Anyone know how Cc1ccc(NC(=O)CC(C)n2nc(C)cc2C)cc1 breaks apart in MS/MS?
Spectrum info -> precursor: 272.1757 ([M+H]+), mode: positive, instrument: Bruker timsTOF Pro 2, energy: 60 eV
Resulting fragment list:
65.0389, 9 / 69.0336, 35 / 77.0389, 45 / 79.0543, 47 / 80.0494, 5 / 82.0650, 4 / 91.0544, 83 / 93.0575, 87 / 97.0762, 100 / 106.0655, 75 / 108.0809, 47 / 123.0922, 33
CCS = 168.3
